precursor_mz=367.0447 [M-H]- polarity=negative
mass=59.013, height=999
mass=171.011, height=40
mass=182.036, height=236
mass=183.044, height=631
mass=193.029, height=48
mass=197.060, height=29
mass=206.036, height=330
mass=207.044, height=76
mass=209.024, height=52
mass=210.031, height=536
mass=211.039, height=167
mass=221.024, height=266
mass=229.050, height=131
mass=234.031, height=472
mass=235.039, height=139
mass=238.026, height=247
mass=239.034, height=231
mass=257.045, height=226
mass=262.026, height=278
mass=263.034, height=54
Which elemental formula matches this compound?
C19H12O8
What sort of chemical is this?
Anthracenecarboxylic acids and derivatives
Can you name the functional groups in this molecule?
carboxylic acid, ester, ketone, benzene ring
Structure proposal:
CC(=O)Oc1cccc2c1C(=O)c1c(OC(C)=O)cc(C(=O)O)cc1C2=O
Identify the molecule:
Diacerein
MS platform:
Orbitrap ID-X
Energy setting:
NCE 60
